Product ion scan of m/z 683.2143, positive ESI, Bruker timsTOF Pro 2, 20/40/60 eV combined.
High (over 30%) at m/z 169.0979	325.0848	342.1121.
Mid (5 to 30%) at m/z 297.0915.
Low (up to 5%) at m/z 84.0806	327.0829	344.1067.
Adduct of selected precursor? [2M+H]+
Formula: C14H19N3O5S
Write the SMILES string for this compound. NS(=O)(=O)c1ccc(OCC(=O)NC2CCCCNC2=O)cc1
